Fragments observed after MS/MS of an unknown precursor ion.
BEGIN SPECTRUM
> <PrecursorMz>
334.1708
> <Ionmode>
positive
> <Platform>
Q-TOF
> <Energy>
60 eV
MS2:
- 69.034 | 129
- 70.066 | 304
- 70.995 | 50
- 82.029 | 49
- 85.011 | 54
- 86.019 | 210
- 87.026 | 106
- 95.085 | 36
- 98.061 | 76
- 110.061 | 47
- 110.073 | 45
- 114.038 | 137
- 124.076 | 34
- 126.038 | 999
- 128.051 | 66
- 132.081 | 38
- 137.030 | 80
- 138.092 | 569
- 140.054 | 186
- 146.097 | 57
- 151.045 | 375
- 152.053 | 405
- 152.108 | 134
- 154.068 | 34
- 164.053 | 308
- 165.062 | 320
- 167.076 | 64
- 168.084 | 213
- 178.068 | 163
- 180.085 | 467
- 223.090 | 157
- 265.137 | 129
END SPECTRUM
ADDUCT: [M+H]+
FORMULA: C16H23N5OS
SMILES: Cc1nc(C2CCCN(C(=O)CCCn3cncn3)C2)sc1C
